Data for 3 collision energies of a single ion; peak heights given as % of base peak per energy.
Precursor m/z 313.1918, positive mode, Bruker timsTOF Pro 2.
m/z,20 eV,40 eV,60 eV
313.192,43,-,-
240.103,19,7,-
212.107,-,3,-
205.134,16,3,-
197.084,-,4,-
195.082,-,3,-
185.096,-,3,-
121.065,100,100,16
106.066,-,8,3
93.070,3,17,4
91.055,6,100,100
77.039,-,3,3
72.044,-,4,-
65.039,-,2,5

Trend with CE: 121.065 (C8H9O+) dominant early, 91.055 (C7H7+) dominant late.
{"adduct": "[M+H]+", "fragments": "240.103 C15H14NO2+; 205.134 C12H17N2O+; 121.065 C8H9O+; 93.070 C7H9+; 91.055 C7H7+", "formula": "C19H24N2O2", "smiles": "CCN(CC)C(=O)c1cccc(NCc2ccccc2OC)c1"}
